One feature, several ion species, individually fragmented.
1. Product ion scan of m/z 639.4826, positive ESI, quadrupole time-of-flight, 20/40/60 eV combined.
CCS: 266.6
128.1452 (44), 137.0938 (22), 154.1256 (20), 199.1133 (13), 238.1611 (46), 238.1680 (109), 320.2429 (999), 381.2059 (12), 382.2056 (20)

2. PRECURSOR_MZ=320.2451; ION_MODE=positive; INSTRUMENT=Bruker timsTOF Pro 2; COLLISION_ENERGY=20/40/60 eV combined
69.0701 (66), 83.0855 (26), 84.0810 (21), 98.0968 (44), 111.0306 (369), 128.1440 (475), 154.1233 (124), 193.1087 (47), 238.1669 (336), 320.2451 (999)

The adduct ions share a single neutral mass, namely 319.2377 from 639.4826 as [2M+H]+; 319.2378 from 320.2451 as [M+H]+.
Formula: C17H29N5O
Fragments: from the [M+H]+ precursor, 238.1669 C11H20N5O+, 154.1233 C9H16NO+, 128.1440 C8H18N+, 111.0306 C3H3N4O+, 69.0701 C5H9+
Smiles: CCC1CCCN(C(=O)Nc2ncn(C3CCCCC3)n2)CC1
